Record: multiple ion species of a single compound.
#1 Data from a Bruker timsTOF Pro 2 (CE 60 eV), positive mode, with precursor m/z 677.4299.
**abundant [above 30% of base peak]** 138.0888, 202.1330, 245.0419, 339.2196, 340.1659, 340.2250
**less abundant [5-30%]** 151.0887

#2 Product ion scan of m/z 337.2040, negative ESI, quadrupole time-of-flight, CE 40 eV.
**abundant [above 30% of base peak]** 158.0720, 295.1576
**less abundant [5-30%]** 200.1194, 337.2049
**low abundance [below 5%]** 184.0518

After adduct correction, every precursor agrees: 338.2113 from 677.4299 as [2M+H]+, 338.2113 from 337.2040 as [M-H]-.
FORMULA: C20H26N4O
FRAGMENTS: from the [M-H]- precursor, 295.1576 C17H19N4O-; 200.1194 C12H14N3-; 158.0720 C9H8N3-
SMILES: CC(C)n1nc(-c2ccccc2)cc1NC(=O)C1CC2CCC1NC2
